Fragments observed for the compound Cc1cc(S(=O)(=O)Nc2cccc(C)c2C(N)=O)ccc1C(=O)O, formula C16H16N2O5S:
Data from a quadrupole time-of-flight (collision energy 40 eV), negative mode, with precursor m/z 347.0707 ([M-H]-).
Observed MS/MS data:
<pre>
285.072=100.0
260.076=93.9
196.114=78.0
106.067=26.6
105.059=15.8
221.108=15.6
131.061=12.3
130.053=12.2
303.081=11.4
155.017=10.2
194.097=8.7
154.009=6.9
</pre>
